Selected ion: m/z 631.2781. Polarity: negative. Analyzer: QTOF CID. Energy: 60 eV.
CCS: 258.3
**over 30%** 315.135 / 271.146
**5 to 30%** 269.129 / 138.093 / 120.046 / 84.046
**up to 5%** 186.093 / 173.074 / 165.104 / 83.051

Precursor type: [2M-H]-. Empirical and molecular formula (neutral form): C17H20N2O4. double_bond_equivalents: 9. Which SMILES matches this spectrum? C1CC1C(=O)NC1CCN(C(=O)c2cccc(C(=O)O)c2)CC1.
